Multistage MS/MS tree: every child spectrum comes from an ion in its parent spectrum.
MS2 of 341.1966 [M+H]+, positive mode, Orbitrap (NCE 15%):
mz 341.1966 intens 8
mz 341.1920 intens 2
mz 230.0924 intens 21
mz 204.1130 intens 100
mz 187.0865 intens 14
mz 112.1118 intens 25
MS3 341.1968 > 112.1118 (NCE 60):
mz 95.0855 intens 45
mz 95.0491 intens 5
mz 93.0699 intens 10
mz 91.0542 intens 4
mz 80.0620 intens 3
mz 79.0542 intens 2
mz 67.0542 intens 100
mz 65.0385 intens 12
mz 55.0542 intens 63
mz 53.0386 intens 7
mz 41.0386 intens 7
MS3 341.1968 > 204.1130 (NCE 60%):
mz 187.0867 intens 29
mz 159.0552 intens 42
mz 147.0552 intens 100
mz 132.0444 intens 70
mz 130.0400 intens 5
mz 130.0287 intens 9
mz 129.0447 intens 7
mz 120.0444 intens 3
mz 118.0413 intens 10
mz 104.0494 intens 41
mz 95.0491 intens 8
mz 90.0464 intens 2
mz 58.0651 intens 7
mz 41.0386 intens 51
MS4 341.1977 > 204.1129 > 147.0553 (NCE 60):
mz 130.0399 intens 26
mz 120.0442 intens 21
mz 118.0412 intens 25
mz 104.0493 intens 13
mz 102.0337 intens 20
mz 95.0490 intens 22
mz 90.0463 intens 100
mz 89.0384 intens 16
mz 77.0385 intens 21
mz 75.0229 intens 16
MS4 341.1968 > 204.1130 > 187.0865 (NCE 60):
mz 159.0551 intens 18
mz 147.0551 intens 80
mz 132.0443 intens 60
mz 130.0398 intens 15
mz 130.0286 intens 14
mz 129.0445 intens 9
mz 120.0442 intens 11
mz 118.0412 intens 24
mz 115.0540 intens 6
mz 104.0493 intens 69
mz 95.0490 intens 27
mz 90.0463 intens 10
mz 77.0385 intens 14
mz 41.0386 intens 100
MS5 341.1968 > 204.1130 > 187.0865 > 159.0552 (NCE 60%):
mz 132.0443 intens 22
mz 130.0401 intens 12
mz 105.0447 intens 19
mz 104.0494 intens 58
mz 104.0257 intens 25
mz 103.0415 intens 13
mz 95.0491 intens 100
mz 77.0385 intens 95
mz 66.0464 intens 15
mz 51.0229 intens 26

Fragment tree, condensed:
C19H25N4O2+ -(C12H11N3O2)-> C7H14N+
C19H25N4O2+ -(C8H11NO)-> C11H14N3O+ -(C3H7N)-> C8H7N2O+
C19H25N4O2+ -(C8H11NO)-> C11H14N3O+ -(H3N)-> C11H11N2O+ -(C2H4)-> C9H7N2O+
Formula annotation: C19H24N4O2
Elucidated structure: CC(Cn1ncc2ccccc2c1=O)NC(=O)NC1CC2CCC1C2
